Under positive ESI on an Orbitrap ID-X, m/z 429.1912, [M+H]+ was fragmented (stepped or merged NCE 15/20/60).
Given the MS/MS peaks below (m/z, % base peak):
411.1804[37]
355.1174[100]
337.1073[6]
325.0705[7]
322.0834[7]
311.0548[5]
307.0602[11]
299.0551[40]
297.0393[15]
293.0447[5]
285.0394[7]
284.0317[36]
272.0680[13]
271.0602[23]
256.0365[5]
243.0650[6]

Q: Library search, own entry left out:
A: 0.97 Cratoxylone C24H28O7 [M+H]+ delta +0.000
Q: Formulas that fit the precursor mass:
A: C24H28O7 (+1.0 ppm), C19H31F3O5S (-1.2 ppm), C13H21F5N10O (+4.5 ppm), C14H30Cl2N8O3 (+5.0 ppm); 79 CHNOPSFCl formulas within 5 ppm
Q: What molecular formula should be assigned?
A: C24H28O7
Q: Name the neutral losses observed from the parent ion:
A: H2O (water) to 411.1804
Q: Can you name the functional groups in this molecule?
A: phenol; alcohol; methoxy; benzene ring; prenyl
Q: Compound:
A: Garcinone d
Q: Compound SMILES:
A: COc1c(O)cc2oc3cc(O)c(CC=C(C)C)c(O)c3c(=O)c2c1CCC(C)(C)O
Q: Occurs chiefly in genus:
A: Garcinia
